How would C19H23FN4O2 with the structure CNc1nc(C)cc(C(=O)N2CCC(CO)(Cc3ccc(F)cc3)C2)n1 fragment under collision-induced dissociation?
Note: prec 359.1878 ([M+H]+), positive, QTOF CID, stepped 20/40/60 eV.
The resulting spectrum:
MZ & Rel. Int. (%) \\
81.045 & 15 \\
95.061 & 35 \\
109.046 & 16 \\
122.072 & 47 \\
124.087 & 5 \\
168.078 & 9 \\
192.119 & 9 \\
359.189 & 100 \\
